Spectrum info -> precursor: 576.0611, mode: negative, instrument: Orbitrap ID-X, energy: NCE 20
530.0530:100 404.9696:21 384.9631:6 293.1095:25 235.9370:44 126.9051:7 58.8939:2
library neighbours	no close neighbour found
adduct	[M+HCOO]-
formula	C21H21F3IN3O2
diagnostic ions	126.9051 = iodide
class	Benzene and substituted derivatives / Benzoic acids and derivatives
smiles	O=C(c1ccc(F)c(F)c1Nc1ccc(I)cc1F)N1CC(O)(C2CCCCN2)C1
name	Cobimetinib
